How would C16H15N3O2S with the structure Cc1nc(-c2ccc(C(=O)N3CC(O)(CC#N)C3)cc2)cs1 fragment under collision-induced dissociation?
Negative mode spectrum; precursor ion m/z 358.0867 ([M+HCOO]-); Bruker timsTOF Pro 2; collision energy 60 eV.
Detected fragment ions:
95.0255;15 (C4H3N2O-)
132.0017;23
158.0073;24 (C9H4NS-)
174.0377;100 (C10H8NS-)
188.0538;18
200.0149;25
216.0481;50 (C12H10NOS-)
241.0441;18 (C13H9N2OS-)
CCS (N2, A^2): 194.5
